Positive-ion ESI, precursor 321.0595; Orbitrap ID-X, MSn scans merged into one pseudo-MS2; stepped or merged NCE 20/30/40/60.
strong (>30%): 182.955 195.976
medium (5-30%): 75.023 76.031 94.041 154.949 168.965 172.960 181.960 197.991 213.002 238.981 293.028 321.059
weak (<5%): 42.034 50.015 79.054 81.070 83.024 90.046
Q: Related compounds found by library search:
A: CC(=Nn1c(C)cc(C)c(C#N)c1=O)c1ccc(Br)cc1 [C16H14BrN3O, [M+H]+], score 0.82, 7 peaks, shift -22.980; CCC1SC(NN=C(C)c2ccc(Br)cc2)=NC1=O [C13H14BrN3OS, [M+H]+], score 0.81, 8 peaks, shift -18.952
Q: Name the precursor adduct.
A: [M+H]+
Q: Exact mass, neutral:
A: 320.0524
Q: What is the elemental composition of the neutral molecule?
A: C15H17BrN2O
Q: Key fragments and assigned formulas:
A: 238.981 C9H8BrN2O+; 213.002 C8H10BrN2+; 197.991 C8H9BrN+; 195.976 C8H7BrN+; 154.949 C6H4Br+; 94.041 C6H6O+; 76.031 C6H4+; 75.023 C6H3+
Q: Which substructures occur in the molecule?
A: amide, benzene ring, aryl bromide
Q: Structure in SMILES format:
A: CC(=NNC(=O)C1CC12CCC2)c1ccc(Br)cc1
